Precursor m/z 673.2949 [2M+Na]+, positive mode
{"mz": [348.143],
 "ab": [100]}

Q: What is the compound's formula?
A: C16H23NO6
Q: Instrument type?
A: Bruker timsTOF Pro 2
Q: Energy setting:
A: 40 eV
Q: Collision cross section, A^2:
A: 245.8
